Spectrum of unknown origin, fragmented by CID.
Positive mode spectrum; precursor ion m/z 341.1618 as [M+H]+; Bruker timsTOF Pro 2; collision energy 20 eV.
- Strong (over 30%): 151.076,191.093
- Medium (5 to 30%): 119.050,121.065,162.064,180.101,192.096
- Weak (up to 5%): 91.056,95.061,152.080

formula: C18H20N4O3
smiles: COc1ccccc1C(CO)NCc1nc(-c2cc(C)ccn2)no1
